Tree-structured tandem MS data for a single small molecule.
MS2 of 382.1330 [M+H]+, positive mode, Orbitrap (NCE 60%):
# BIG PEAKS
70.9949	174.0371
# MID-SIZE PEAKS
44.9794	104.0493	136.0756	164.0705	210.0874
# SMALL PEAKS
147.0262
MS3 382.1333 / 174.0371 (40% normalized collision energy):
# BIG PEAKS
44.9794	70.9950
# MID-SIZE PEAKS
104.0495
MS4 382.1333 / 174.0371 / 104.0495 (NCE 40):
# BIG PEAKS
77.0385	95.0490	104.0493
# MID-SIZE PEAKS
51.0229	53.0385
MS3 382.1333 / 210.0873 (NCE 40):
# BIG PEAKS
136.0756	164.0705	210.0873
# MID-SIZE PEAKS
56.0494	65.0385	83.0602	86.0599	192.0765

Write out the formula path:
C19H20N5O2S+, minus C9H12N4O2 gives C10H8NS+
What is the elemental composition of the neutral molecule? C19H19N5O2S
Suggested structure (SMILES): O=C(NCc1csc(-c2ccccc2)n1)c1ccc(N2CCOCC2)nn1
